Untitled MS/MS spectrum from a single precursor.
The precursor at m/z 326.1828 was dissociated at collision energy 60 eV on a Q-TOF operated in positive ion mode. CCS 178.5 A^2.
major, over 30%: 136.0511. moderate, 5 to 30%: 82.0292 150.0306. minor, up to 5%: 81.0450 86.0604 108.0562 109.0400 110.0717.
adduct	[M+H]+
formula	C14H23N5O4
smiles	C(C(=O)Nc1c(C(=O)OCC)cnn1C)N(C)CC(=O)N(C)C
